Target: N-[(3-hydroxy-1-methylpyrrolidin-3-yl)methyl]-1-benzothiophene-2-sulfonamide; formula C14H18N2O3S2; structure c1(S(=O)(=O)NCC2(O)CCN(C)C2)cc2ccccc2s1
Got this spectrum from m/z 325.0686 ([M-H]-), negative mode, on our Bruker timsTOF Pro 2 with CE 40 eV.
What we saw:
INTENSE, > 30 % | 211.9847, 133.0122
MODERATE, 5–30 % | 77.9656, 148.0225, 147.0153
FAINT, ≤ 5 % | 325.0672, 149.0066
CCS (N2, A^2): 176.1
